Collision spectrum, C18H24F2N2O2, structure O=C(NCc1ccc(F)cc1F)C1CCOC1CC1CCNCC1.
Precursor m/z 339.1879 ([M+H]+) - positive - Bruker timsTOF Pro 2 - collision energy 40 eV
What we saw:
{"MZ": [79.055, 81.071, 82.066, 93.070, 95.086, 105.071, 107.086, 108.081, 110.097, 127.036, 149.097, 150.128, 168.139, 170.154, 178.123, 196.134, 292.152, 339.189],
 "int": [40, 73, 150, 70, 51, 39, 33, 79, 227, 1000, 53, 84, 180, 33, 108, 322, 34, 58]}
